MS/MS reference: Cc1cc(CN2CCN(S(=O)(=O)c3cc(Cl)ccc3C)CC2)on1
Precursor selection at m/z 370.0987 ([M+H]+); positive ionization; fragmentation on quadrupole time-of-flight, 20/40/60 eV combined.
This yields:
- 370.099 94 (C16H21ClN3O3S+)
- 287.062 100 (C12H16ClN2O2S+)
- 181.121 4
- 139.087 19 (C7H11N2O+)
- 125.071 4 (C6H9N2O+)
- 125.016 4 (C7H6Cl+)
- 98.074 11
- 97.077 24 (C5H9N2+)
- 96.045 18 (C5H6NO+)
- 85.077 11 (C4H9N2+)
- 83.061 5 (C4H7N2+)
- 68.051 3 (C4H6N+)
CCS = 186.4
